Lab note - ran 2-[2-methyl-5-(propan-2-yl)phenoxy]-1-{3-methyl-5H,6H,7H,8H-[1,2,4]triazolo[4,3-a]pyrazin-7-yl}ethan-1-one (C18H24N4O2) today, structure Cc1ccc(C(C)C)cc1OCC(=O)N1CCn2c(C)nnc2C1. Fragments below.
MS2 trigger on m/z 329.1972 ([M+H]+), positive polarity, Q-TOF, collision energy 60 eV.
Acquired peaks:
mz	Abundance
165.078	29
137.083	999
120.056	29
110.072	414
105.071	21
97.064	93
96.056	73
84.056	66
